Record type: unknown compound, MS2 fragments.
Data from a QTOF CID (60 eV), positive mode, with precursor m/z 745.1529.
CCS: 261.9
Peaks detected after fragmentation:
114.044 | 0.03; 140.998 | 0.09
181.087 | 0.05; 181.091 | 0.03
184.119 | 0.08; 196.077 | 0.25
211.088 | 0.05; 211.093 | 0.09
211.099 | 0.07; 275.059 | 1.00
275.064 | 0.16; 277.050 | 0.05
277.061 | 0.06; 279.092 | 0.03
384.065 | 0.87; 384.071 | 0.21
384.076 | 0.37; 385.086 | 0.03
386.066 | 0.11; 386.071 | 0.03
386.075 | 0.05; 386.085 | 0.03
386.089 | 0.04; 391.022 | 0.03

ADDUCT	[2M+Na]+
FORMULA	C18H19NO3S2
SMILES	C(Sc1ccccc1)(C(=O)NC1CCS(=O)(=O)C1)c1ccccc1
